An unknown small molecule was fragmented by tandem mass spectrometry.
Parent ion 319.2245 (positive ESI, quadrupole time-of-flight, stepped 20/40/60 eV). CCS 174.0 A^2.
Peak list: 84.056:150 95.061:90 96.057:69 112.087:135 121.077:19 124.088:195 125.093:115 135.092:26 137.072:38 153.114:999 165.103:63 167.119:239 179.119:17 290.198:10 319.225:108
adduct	[M+H]+
formula	C16H26N6O
name	[(1-ethyl-4-methyl-1H-1,2,3-triazol-5-yl)methyl]({[(2R,3S)-2-(1-methyl-1H-pyrazol-4-yl)oxan-3-yl]methyl})amine
smiles	c1(CNCC2CCCOC2c2cnn(C)c2)c(C)nnn1CC
